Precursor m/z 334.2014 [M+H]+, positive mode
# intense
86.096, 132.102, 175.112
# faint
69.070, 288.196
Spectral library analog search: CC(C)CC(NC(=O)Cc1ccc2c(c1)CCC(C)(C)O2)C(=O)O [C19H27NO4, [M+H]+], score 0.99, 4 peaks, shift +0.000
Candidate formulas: C19H27NO4 (+0.3 ppm), C12H27N7O2S (-1.7 ppm), C14H27F4NO3 (+4.3 ppm), C12H24FN7O3 (+5.0 ppm); 12 CHNOPSFCl formulas within 5 ppm
Empirical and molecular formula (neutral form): C19H27NO4
Any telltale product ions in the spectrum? 86.096 = leucine/isoleucine immonium
What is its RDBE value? 7
Likely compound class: Organic acids and derivatives > Carboxylic acids and derivatives
Which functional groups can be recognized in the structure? carboxylic acid; amide; benzene ring
Candidate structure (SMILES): CCC(C)C(NC(=O)Cc1ccc2c(c1)CCC(C)(C)O2)C(=O)O
Instrument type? Orbitrap ID-X
Which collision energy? NCE 30
